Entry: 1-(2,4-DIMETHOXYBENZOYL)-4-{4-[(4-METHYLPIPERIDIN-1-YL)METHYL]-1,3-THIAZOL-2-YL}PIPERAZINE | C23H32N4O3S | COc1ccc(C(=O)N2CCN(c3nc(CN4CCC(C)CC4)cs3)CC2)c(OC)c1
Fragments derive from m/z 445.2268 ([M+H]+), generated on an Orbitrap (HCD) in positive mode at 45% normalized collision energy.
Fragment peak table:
82.065; 9 C5H8N+
115.032; 7
141.048; 6 C6H9N2S+
165.055; 100 C9H9O3+
167.064; 13 C8H11N2S+
180.059; 52 C8H10N3S+
196.090; 14 C9H14N3S+
346.121; 33 C17H20N3O3S+
